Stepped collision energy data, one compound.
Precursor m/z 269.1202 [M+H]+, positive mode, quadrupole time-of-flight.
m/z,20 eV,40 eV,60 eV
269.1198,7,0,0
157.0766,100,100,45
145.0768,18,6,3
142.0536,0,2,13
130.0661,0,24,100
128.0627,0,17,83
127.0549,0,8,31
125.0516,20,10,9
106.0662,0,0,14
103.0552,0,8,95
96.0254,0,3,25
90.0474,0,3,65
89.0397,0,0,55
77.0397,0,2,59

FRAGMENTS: 157.0766 C10H9N2+, 145.0768 C9H9N2+, 142.0536 C9H6N2+, 125.0516 C6H6FN2+, 106.0662 C7H8N+, 96.0254 C5H3FN+, 89.0397 C7H5+, 77.0397 C6H5+
FORMULA: C15H13FN4
SMILES: Fc1ccc(NCc2ccc(-n3cccn3)cc2)nc1
